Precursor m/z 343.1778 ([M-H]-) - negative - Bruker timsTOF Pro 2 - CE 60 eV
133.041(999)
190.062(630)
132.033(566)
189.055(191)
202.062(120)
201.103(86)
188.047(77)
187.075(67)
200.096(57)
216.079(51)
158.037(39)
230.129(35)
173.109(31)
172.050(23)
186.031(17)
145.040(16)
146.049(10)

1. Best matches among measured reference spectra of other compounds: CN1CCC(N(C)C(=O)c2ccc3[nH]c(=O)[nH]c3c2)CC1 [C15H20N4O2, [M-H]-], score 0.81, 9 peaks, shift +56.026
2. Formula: C18H24N4O3
3. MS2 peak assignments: 190.062 C9H8N3O2-, 133.041 C7H5N2O-, 132.033 C7H4N2O-
4. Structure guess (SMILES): CNC(=O)CCN(C)C(=O)c1ccc2c(c1)[nH]c(=O)n2C1CCCC1
